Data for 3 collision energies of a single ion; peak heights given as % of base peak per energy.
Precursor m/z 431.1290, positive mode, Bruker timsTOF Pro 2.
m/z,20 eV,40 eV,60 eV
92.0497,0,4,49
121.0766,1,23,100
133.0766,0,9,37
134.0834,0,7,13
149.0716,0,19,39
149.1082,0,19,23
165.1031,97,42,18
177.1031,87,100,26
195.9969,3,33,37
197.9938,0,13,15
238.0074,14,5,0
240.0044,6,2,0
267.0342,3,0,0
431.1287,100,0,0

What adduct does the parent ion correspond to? [M+H]+. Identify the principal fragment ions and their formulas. 238.0074 C11H6ClFNO2+, 195.9969 C9H4ClFNO+, 133.0766 C8H9N2+, 92.0497 C6H6N+. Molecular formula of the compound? C21H20ClFN4O3. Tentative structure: Cc1onc(-c2c(F)cccc2Cl)c1C(=O)NCc1cccnc1N1CCOCC1.
